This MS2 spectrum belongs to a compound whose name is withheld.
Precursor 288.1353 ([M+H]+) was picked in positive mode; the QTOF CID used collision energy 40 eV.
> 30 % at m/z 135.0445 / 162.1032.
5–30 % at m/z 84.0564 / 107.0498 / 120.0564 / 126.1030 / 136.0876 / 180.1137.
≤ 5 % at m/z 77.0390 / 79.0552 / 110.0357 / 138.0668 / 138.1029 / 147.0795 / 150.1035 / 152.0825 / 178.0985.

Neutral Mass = 287.1270
Precursor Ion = C15H18N3O3+
Formula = C15H17N3O3
Smiles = CC(C)c1cc(NC(=O)C2COc3ccccc3O2)[nH]n1
